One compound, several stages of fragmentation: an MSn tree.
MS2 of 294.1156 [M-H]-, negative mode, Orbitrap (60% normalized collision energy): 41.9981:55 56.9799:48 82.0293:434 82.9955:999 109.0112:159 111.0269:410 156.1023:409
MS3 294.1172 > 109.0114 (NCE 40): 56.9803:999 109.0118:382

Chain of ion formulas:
C15H20NO3S- -(C9H15NO3)-> C6H5S-
MolecularFormula: C15H21NO3S
Predicted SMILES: O=C(O)CCC1CCN(C(=O)CCc2cccs2)CC1
